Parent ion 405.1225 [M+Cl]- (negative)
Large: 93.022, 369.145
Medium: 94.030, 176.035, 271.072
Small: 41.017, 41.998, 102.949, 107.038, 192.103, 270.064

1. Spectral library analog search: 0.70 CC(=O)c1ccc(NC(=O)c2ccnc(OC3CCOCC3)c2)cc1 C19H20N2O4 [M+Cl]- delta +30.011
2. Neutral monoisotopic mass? 370.1529
3. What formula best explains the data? C20H22N2O5
4. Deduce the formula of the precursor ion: C20H22ClN2O5-
5. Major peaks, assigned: 369.145 C20H21N2O5-, 271.072 C14H11N2O4-, 176.035 C9H6NO3-, 94.030 C5H4NO-, 41.998 CNO-
6. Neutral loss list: ClH (hydrogen chloride) to 369.145
7. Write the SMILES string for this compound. COC(=O)c1ccc(NC(=O)c2ccnc(OCC3CCOCC3)c2)cc1
8. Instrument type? Orbitrap ID-X, MSn scans merged into one pseudo-MS2
9. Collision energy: stepped or merged NCE 15/20/40/60
